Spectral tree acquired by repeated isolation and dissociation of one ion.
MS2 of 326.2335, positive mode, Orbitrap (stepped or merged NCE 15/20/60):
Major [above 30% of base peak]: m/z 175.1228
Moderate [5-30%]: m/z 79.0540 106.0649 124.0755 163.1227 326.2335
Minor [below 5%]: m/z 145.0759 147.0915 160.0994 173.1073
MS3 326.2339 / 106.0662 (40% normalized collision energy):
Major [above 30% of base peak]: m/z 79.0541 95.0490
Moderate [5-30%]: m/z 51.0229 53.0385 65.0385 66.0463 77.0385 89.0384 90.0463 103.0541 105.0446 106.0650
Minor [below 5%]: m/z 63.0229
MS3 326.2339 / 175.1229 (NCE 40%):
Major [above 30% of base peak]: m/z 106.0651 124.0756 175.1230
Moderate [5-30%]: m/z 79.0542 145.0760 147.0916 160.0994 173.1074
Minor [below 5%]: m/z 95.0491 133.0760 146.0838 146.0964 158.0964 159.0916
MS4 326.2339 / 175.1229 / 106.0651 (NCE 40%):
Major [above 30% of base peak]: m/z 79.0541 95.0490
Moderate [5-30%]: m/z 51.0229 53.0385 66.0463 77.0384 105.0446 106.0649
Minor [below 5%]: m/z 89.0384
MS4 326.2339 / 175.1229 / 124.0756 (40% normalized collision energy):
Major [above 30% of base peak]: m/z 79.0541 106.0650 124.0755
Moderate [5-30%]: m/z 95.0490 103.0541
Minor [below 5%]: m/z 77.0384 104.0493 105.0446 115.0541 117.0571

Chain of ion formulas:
C19H28N5+, minus C8H13N3 gives C11H15N2+, minus C4H7N gives C7H8N+
ADDUCT: [M+H]+
FORMULA: C19H27N5
SMILES: Cc1ccc(CNc2nccc(C(C)(C)C)n2)c(N2CCCC2)n1
NAME: 4-tert-butyl-N-{[6-methyl-2-(pyrrolidin-1-yl)pyridin-3-yl]methyl}pyrimidin-2-amine
